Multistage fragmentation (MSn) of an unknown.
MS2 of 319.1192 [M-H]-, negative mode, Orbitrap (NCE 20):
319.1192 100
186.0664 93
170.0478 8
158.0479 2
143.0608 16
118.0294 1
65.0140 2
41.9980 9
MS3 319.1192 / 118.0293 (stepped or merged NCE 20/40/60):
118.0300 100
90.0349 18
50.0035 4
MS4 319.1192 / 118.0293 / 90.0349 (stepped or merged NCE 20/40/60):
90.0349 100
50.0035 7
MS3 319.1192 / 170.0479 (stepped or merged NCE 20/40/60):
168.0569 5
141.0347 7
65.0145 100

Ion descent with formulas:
C18H15N4O2-, minus C11H11N3O gives C7H4NO-, minus CO gives C6H4N-
C18H15N4O2-, minus C8H9N2O gives C10H6N2O-
1. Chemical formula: C18H16N4O2
2. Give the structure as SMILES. COc1ccc(C=NNC(=O)c2cc(-c3ccccc3)n[nH]2)cc1
3. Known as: 5-Phenyl-2H-pyrazole-3-carboxylic acid (4-methoxy-benzylidene)-hydrazide
